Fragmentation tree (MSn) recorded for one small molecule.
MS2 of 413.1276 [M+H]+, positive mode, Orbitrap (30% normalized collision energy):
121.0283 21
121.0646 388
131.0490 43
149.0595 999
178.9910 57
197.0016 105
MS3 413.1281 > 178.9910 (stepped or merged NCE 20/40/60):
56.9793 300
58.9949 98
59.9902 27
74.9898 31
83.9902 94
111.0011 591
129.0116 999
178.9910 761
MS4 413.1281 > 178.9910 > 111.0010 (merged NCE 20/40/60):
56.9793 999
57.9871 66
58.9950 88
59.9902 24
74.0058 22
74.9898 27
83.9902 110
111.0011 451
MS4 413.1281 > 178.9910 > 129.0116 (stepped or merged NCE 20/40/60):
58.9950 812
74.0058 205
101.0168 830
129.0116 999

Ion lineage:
C20H21N4O4S+ -(C13H18N2O2)-> C7H3N2O2S+
formula	C20H20N4O4S
smiles	C1CN(C(=O)c2ccccc2OCC)CCN1C(=O)c1cnc2sccn2c1=O
